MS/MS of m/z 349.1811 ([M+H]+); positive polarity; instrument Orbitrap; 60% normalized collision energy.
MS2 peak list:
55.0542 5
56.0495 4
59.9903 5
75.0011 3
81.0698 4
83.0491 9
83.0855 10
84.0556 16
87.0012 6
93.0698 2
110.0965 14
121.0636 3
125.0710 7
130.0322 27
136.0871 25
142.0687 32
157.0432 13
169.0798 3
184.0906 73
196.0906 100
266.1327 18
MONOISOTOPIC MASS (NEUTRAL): 348.1732. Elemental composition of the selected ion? C16H25N6OS+. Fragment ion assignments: 266.1327 C13H20N3OS+; 196.0906 C9H14N3S+; 184.0906 C8H14N3S+; 136.0871 C7H10N3+; 84.0556 C3H6N3+. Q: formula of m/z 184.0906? C8H14N3S+. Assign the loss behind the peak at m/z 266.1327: C3H5N3. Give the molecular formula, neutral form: C16H24N6OS. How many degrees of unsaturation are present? 8. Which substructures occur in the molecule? alcohol; piperidine. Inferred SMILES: Cn1ncnc1C1(O)CCN(c2nc(C3CCCCC3)ns2)CC1.
